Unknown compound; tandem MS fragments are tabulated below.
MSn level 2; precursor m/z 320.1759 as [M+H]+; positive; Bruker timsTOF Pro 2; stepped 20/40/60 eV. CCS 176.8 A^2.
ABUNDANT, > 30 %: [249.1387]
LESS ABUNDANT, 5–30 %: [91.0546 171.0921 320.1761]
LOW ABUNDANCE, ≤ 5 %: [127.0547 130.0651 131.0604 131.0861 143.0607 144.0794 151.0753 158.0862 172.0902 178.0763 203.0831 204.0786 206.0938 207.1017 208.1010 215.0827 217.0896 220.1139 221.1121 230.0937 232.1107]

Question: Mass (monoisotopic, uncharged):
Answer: 319.1685
Question: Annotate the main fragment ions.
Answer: 249.1387 C17H17N2+; 171.0921 C11H11N2+; 91.0546 C7H7+
Question: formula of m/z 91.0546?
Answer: C7H7+
Question: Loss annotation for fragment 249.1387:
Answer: C3H5NO
Question: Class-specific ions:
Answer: 91.0546 = benzyl/tropylium
Question: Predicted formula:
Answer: C20H21N3O
Question: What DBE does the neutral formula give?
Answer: 12
Question: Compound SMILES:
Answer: CC(NC(c1ccccc1)C1CC1)C(=O)Nc1cccc(C#N)c1
Question: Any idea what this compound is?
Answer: N-(3-cyanophenyl)-2-{[cyclopropyl(phenyl)methyl]amino}propanamide
